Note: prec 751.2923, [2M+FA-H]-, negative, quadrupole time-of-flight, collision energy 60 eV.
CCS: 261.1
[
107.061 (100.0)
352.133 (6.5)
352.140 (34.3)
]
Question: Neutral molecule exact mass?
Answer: 353.1463
Question: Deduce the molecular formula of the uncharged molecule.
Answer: C16H18F3N5O
Question: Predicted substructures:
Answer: urea, pyridine, imidazole, trifluoromethyl
Question: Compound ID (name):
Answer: 1-(2-methylpyridin-4-yl)-3-{[2-(trifluoromethyl)-5H,6H,7H,8H-imidazo[1,2-a]pyridin-6-yl]methyl}urea
Question: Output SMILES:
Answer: Cc1cc(NC(=O)NCC2CCc3nc(C(F)(F)F)cn3C2)ccn1
